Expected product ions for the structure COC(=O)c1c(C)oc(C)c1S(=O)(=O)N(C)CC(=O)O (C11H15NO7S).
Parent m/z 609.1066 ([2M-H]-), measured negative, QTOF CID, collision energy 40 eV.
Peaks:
<pre>
88.0395 = 100 (C3H6NO2-),
152.0026 = 11 (C3H6NO4S-),
153.0555 = 94 (C8H9O3-),
164.0715 = 4,
217.0179 = 52 (C8H9O5S-),
240.0878 = 5,
246.0437 = 4 (C9H12NO5S-),
304.0496 = 75 (C11H14NO7S-)
</pre>
